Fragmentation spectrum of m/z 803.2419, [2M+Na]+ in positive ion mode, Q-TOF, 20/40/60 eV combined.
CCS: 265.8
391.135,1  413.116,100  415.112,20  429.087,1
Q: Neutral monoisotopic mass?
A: 390.1259
Q: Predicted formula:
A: C19H20ClFN4O2
Q: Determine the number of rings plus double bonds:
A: 11
